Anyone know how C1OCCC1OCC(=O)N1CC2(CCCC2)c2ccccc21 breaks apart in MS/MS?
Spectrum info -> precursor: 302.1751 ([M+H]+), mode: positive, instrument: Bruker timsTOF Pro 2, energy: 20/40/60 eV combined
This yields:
strong (>30%): 302.1757 232.1339
medium (5-30%): 186.1286 174.1286 106.0659 118.0660
weak (<5%): 130.0663 144.0814 134.0612
CCS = 172.5
